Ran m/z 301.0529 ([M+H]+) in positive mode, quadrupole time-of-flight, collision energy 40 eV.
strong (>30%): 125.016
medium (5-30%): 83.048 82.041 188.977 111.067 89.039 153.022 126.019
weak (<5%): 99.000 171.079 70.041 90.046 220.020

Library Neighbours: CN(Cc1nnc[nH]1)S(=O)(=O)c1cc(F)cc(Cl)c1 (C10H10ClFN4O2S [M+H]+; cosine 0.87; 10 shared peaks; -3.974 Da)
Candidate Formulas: C8H13F5O4S (+0.5 ppm), C8H16N2O6S2 (+2.2 ppm), C11H13ClN4O2S (+2.8 ppm), C7H11F3N6S2 (+5.8 ppm), C9H17O7PS (+7.9 ppm); 65 CHNOPSFCl formulas within 10 ppm
Formula: C11H13ClN4O2S
Fragments: 188.977 C7H6ClO2S+, 125.016 C7H6Cl+, 111.067 C4H7N4+, 89.039 C7H5+, 82.041 C3H4N3+
Groups: sulfonamide, benzene ring, aryl chloride
Smiles: Cc1cccc(S(=O)(=O)N(C)Cc2nnc[nH]2)c1Cl
